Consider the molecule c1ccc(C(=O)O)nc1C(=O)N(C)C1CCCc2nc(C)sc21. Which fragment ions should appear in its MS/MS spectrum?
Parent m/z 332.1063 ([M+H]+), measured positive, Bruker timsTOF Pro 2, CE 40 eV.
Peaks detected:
mz = 77.0388 78.0378 94.0655 111.0269 118.0657 119.0628 150.0378 152.0538 177.0490 201.0491 212.0537 214.0561 240.0596
RelativeIntensity = 5 3 7 53 4 4 3 100 2 8 2 3 2
assignment = - - [C6H8N+] [C6H7S+] - - [C8H8NS+] [C8H10NS+] [C9H9N2S+] - - - [C13H10N3S+]
